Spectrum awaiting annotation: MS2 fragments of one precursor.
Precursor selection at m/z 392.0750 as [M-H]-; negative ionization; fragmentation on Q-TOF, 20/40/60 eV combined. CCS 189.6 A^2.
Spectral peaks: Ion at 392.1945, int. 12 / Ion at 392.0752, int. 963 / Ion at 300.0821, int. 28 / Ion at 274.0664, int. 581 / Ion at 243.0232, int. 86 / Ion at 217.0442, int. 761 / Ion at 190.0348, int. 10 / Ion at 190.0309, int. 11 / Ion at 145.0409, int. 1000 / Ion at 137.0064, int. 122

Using [M-H]-, the arithmetic 392.0750 + 1.0073 gives 393.0823 Da for M.
Entry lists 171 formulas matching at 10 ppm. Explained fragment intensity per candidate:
C13H16FN3O10 +0.8 ppm, 100%
C15H13F2N7O2S +0.8 ppm, 100%
C17H19N3O4S2 +1.5 ppm, 100%
C14H15ClF3N5O3 +1.8 ppm, 100%
C12H14F3N7O3S -2.1 ppm, 100%
Candidates C17H19N3O4S2 and C13H16FN3O10 explain the spectrum equally; C17H19N3O4S2 is correct (+1.5 ppm, RDBE 10).
Subformula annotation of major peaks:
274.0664 C13H12N3O2S-, loss of C4H6O2S
243.0232 C12H7N2O2S-, loss of C5H11NO2S
217.0442 C11H9N2OS-, loss of C6H9NO3S
Substructure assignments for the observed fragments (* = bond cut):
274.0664 *N(C)C(=O)Cc1csc(NC(=O)c2ccccc2)n1
243.0232 *C(=O)Cc1csc(NC(=O)c2ccccc2)n1
217.0442 *Cc1csc(NC(=O)c2ccccc2)n1
It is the C17H19N3O4S2 compound drawn as CN(C(=O)Cc1csc(NC(=O)c2ccccc2)n1)C1CCS(=O)(=O)C1.
